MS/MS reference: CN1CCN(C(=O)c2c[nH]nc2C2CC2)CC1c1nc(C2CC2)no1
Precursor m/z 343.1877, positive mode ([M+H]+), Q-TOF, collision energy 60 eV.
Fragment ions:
strong (over 30%): 80.0493 [C5H6N+] / 107.0607 [C6H7N2+] / 135.0559 [C7H7N2O+] | medium (5 to 30%): 84.0681 [C4H8N2+] / 97.0762 [C5H9N2+] / 98.0846 [C5H10N2+] / 99.0917 [C5H11N2+] / 119.0612 [C7H7N2+] / 146.0711 [C8H8N3+] | weak (up to 5%): 92.0369 [C5H4N2+] / 175.0760 / 190.0991
Ion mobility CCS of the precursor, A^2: 178.7
